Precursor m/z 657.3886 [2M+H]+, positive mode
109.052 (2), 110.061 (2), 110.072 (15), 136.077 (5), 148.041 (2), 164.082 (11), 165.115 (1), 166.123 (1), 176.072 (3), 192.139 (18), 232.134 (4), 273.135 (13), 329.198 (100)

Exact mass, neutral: 328.1899
Chemical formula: C18H24N4O2
What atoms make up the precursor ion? C36H49N8O4+
Label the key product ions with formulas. 329.198 C18H25N4O2+, 273.135 C14H17N4O2+, 192.139 C12H18NO+, 164.082 C8H10N3O+, 110.072 C5H8N3+
Connectivity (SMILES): CC(C)COc1cccc(NC2CCN(c3cnn(C)c3)C2=O)c1
Which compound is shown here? 1-(1-methyl-1H-pyrazol-4-yl)-3-{[3-(2-methylpropoxy)phenyl]amino}pyrrolidin-2-one
Instrument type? Bruker timsTOF Pro 2
Collision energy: 20/40/60 eV combined
Collision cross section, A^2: 255.4
